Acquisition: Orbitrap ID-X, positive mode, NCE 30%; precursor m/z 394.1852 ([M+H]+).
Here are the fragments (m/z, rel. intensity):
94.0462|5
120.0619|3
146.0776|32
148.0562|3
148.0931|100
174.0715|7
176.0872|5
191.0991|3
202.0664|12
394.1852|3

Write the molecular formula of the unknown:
C19H22F3N5O
What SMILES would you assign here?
O=C(NC1CCN(CC(F)F)CC1)c1nnn(-c2ccc(F)cc2)c1C1CC1
